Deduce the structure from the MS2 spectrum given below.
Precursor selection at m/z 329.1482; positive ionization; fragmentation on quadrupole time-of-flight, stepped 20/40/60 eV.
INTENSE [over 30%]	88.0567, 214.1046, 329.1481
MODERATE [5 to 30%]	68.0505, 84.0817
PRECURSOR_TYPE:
[M+H]+
So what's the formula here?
C16H19F3N2O2
Give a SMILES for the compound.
O=C(C1CC(F)CN1)N1CCC(Oc2ccc(F)cc2F)CC1
